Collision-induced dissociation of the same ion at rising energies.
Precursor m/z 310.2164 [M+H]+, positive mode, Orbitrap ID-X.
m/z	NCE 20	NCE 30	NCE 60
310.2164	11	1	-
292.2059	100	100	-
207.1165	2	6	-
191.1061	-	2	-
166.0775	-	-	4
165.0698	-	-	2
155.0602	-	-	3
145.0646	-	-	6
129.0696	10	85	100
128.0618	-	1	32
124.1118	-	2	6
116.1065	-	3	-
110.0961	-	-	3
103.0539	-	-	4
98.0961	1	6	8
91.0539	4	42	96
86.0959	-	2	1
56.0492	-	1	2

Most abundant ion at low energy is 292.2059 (C21H26N+); at high energy it is 129.0696 (C10H9+).
Fragments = 292.2059 C21H26N+; 129.0696 C10H9+; 128.0618 C10H8+; 91.0539 C7H7+
Formula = C21H27NO
Smiles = c1cccc(C(O)(CCCN2CCCCC2)c2ccccc2)c1
Name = Diphenidol
